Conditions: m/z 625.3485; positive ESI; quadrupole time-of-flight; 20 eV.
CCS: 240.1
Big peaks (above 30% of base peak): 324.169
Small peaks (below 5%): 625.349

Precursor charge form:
[2M+Na]+
Determine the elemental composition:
C17H23N3O2
Interpreted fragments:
324.169 C17H23N3NaO2+
